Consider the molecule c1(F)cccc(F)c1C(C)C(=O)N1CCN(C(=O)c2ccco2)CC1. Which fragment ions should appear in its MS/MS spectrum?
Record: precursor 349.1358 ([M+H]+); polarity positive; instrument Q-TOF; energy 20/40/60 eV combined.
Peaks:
75.023 <4>; 95.014 <49>; 101.039 <28>; 121.046 <24>; 129.045 <2>; 138.056 <29>; 141.052 <78>; 164.071 <6>; 181.098 <100>; 349.136 <14>
